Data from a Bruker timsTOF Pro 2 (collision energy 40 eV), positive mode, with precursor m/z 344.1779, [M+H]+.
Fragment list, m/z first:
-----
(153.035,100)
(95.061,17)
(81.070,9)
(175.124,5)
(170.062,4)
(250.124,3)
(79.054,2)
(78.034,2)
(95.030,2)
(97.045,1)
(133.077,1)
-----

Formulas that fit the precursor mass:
C14H25F4N3S (+0.3 ppm), C11H29N5O3S2 (-1.6 ppm), C19H22FN3O2 (+3.0 ppm), C16H26ClF4N (+4.8 ppm), C9H26FN9S2 (-8.9 ppm); 43 CHNOPSFCl formulas within 10 ppm
Composition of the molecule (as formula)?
C19H22FN3O2
What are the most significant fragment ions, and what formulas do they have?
153.035 C8H6FO2+, 95.061 C5H7N2+, 81.070 C6H9+
Proposed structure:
c1c(F)ccc(OC)c1C(=O)NC1CCC(Nc2ccccn2)CC1
